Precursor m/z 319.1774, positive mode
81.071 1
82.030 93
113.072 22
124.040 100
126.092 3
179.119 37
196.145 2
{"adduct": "[M+H]+", "neutral_mass": "318.1692", "formula": "C16H22N4O3", "fragments": "179.119 C10H15N2O+, 124.040 C6H6NO2+, 82.030 C4H4NO+", "groups": "amide", "smiles": "CCc1nnc(CC2CCC(NC(=O)c3c(C)noc3C)C2)o1", "instrument": "Bruker timsTOF Pro 2", "collision_energy": "40 eV", "ccs": "178.0"}
